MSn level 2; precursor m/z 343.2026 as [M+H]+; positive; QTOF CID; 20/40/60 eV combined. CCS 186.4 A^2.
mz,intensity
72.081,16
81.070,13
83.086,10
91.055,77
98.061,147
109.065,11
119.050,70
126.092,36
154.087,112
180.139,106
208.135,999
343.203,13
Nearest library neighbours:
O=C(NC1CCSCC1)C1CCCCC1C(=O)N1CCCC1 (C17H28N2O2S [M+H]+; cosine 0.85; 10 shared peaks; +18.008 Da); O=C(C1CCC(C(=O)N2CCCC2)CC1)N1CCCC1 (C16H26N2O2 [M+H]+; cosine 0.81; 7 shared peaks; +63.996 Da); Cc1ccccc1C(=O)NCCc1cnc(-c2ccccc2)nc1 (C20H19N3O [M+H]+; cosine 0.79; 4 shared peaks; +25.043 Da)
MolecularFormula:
C20H26N2O3
Key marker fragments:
91.055 = benzyl/tropylium
Rings/DBs:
9
Write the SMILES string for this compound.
O=C(NC1COc2ccccc21)C1CCCCC1C(=O)N1CCCC1
Identify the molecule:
N-(2,3-dihydro-1-benzofuran-3-yl)-2-(pyrrolidine-1-carbonyl)cyclohexane-1-carboxamide
